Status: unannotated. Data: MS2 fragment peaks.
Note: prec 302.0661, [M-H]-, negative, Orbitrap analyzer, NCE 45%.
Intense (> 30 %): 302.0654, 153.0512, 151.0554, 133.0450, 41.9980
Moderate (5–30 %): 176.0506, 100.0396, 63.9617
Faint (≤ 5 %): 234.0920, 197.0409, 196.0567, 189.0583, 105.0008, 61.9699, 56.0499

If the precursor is [M-H]-, then M = 302.0661 + 1.0073 = 303.0734 Da.
With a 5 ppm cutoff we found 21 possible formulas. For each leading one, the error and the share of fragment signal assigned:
C8H16ClF2N5OS +0.5 ppm, 78%
C7H16F2N5O2PS +1.1 ppm, 100%
C16H14FNO2S +1.5 ppm, 82%
C13H15F2NO3S -2.3 ppm, 100%
C11H9F4N5O -3.1 ppm, 93%
Equal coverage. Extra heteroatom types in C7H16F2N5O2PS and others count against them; C13H15F2NO3S stands (-2.3 ppm, RDBE 6).
Peak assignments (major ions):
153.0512 C9H7F2-, loss of C4H7NO3S
133.0450 C9H6F-, loss of C4H8FNO3S
105.0008 C3H5O2S-, loss of C10H9F2NO
63.9617 O2S-, loss of C13H14F2NO
61.9699 NOS-, loss of C13H14F2O2
41.9980 CNO-, loss of C12H14F2O2S; cyanate
The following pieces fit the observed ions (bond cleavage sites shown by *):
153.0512 *c1cc(C2CC2)c(F)cc1F
105.0008 *S(=O)(=O)CCC
Spectrum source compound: CCCS(=O)(=O)NC(=O)c1cc(C2CC2)c(F)cc1F, C13H15F2NO3S.
